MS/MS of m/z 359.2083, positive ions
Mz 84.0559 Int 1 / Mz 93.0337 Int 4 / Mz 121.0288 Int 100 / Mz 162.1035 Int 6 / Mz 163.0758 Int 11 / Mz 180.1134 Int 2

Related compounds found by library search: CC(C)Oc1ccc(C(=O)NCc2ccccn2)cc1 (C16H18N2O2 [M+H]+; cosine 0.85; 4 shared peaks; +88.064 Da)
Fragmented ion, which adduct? [M+H]+
Elemental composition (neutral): C19H26N4O3
Which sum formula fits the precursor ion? C19H27N4O3+
Structure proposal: CC(C)Oc1ccc(C(=O)NCC2CC(c3nncn3C)CC2O)cc1
Instrument: Bruker timsTOF Pro 2
CE: 40 eV
CCS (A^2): 195.1
